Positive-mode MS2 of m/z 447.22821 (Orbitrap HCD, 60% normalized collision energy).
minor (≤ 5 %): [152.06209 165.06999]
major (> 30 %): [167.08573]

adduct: [M+H]+
formula: C27H30N2O4
fragments: 167.08573 C13H11+
smiles: CCOC(=O)C12CCCC=C1N(Cc1ccc(-c3ccccc3)cc1)C(=O)C2CC(=O)NC
name: Fumarate hydratase-IN-1
